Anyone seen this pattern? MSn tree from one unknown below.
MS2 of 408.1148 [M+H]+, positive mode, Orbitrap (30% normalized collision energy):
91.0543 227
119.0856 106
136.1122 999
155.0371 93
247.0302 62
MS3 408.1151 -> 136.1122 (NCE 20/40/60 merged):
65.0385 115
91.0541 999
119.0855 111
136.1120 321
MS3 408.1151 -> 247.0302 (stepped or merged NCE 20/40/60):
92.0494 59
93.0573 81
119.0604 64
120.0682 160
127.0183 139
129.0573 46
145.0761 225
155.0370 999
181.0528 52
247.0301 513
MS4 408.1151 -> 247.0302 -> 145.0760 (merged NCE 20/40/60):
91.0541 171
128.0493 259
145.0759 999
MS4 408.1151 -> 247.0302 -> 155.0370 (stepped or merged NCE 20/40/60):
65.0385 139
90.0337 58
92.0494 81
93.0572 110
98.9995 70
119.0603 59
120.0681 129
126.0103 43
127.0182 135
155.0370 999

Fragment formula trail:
C19H23ClN3O3S+ -(C10H9ClN2O3S)-> C9H14N+
C19H23ClN3O3S+ -(C10H11NO)-> C9H12ClN2O2S+ -(ClH3O2S)-> C9H9N2+
C19H23ClN3O3S+ -(C10H11NO)-> C9H12ClN2O2S+ -(C2H4O2S)-> C7H8ClN2+
FORMULA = C19H22ClN3O3S
SMILES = Clc1ccc(NC(=O)NCCCc2ccccc2)cc1N1CCCS1(=O)=O
